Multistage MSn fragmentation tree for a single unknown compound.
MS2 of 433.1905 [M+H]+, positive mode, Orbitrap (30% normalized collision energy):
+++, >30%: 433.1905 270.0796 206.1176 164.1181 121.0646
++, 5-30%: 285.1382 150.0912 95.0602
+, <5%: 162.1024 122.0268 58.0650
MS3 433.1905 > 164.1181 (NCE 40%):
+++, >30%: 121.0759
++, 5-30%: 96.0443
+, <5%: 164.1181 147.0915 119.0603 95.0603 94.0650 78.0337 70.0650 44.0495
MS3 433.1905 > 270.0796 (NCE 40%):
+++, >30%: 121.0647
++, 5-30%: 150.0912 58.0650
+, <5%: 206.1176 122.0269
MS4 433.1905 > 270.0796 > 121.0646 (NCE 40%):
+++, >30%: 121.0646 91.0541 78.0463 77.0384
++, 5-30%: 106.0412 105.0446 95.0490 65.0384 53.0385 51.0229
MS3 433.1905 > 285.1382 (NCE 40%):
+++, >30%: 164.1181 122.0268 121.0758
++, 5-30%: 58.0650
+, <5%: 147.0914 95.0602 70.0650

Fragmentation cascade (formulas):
C21H29N4O4S+ -(C12H15NO4S)-> C9H14N3+
C21H29N4O4S+ -(C9H13N3)-> C12H16NO4S+ -(C4H7NO3S)-> C8H9O+
C21H29N4O4S+ -(C9H8O2)-> C12H21N4O2S+
Question: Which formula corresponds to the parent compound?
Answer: C21H28N4O4S
Question: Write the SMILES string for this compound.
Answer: COc1ccc(CC(=O)NCCCS(=O)(=O)N2CCN(c3ccccn3)CC2)cc1
